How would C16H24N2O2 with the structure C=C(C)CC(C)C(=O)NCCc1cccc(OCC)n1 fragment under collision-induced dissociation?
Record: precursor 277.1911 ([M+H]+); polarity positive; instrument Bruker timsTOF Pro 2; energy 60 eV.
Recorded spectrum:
MZ = [77.039, 78.035, 83.086, 92.050, 104.050, 110.061, 122.061]
y = [18, 24, 3, 9, 100, 10, 49]
assignment = ["C6H5+", "C5H4N+", "C6H11+", "C6H6N+", "C7H6N+", "C6H8NO+", "C7H8NO+"]
